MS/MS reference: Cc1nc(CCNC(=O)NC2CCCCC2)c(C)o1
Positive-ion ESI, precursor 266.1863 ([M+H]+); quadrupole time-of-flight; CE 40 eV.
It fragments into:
+++, 30-100%: 70.066 [C4H8N+]; 112.076 [C6H10NO+]; 124.076 [C7H10NO+]; 167.082 [C8H11N2O2+] | ++, 5-30%: 82.066 [C5H8N+]; 83.050 [C5H7O+]; 84.045 [C4H6NO+]; 141.103 [C7H13N2O+]
Ion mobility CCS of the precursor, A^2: 168.3
